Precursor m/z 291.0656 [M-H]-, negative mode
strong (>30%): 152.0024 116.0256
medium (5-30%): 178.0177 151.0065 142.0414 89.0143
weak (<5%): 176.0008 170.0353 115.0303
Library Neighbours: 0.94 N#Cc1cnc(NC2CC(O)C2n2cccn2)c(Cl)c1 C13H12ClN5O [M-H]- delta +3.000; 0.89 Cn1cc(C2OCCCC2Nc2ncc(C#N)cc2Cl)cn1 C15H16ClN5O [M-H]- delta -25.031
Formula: C13H13ClN4O2
Precursor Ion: C13H12ClN4O2-
Smiles: CC(C)N1C(=O)CC(Nc2ncc(C#N)cc2Cl)C1=O
Instrument: Bruker timsTOF Pro 2
Collision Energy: 40 eV
Ccs: 166.4
